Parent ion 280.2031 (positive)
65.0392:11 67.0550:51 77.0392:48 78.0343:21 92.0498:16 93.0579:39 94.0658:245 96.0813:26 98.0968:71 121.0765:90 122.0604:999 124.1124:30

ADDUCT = [M+H]+
CANDIDATE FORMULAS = C12H26FN3O3 (0.0 ppm), C8H25N9S (+1.7 ppm), C13H30NO3P (-1.8 ppm), C15H25N3O2 (+4.1 ppm), C10H26ClN7 (+7.2 ppm); 9 CHNOPSFCl formulas within 10 ppm
FORMULA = C15H25N3O2
FRAGMENTS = 122.0604 C7H8NO+, 121.0765 C7H9N2+, 98.0968 C6H12N+, 94.0658 C6H8N+, 93.0579 C6H7N+, 77.0392 C6H5+, 67.0550 C5H7+
SMILES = Cc1ccc(C(=O)NC(CO)CN2CCCCC2)n1C
INSTRUMENT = Bruker timsTOF Pro 2
COLLISION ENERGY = 60 eV
